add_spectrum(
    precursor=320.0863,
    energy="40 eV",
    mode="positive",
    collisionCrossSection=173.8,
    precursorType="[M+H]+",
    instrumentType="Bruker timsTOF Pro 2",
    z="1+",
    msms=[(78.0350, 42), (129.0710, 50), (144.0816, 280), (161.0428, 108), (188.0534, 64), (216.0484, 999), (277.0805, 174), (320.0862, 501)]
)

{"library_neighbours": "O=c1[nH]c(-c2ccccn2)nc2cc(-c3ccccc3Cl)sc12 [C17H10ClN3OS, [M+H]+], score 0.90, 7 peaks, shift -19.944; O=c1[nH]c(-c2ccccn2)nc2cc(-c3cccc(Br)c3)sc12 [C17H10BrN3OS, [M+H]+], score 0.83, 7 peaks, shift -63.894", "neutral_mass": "319.0779", "candidate_formulas": "C13H8F3N7 (-1.0 ppm), C18H13N3OS (+3.4 ppm), C17H15ClFNO2 (+4.7 ppm), C9H19ClFN3O4S (+6.7 ppm), C8H19Cl2N5O4 (-7.5 ppm); 65 CHNOPSFCl formulas within 10 ppm", "formula": "C18H13N3OS", "fragments": "78.0350 C5H4N+", "smiles": "Cc1ccc(-c2cc3[nH]c(-c4ccccn4)nc(=O)c3s2)cc1"}
